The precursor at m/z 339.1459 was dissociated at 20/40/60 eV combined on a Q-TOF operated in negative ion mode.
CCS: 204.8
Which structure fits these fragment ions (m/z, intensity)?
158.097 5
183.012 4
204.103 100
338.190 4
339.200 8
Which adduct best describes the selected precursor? [M-H]-. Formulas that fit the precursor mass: C18H28O2S2 (+0.3 ppm), C18H20N4O3 (-1.1 ppm), C13H20F4N4O2 (+2.8 ppm); 50 CHNOPSFCl formulas within 10 ppm. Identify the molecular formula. C18H20N4O3. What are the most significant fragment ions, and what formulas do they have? 204.103 C12H14NO2-, 158.097 C11H12N-. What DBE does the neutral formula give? 11. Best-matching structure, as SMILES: N1(C(=O)Nc2ccnnc2C)CCC(c2ccccc2C(=O)O)CC1.
